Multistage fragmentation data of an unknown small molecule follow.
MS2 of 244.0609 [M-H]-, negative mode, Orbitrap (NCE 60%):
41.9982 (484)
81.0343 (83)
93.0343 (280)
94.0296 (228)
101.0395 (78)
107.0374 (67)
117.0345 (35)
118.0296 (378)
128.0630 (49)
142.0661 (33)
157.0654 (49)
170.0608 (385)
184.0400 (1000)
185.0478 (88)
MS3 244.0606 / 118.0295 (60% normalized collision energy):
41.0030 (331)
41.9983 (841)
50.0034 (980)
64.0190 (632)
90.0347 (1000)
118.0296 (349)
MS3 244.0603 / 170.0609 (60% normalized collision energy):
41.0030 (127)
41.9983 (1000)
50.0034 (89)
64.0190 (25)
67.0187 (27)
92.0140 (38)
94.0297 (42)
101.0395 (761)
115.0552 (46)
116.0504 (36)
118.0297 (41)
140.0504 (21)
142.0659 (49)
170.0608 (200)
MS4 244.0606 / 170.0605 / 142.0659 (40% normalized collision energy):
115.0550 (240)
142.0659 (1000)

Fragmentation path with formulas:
C13H10NO4-, minus C2H2O3 gives C11H8NO-, minus CO gives C10H8N-
What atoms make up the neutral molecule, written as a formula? C13H11NO4
Deduced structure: COc1ccccc1-c1ccc(C(=O)O)c(=O)[nH]1
